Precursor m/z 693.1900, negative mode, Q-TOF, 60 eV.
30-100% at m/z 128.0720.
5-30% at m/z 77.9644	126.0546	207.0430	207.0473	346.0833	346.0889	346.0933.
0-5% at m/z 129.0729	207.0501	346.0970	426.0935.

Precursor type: [2M-H]-. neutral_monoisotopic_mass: 347.0973. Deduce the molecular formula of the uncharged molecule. C13H21N3O4S2. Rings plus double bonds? 5. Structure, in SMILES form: CCc1cnc(CCNS(=O)(=O)N2CCC(C(=O)O)CC2)s1.
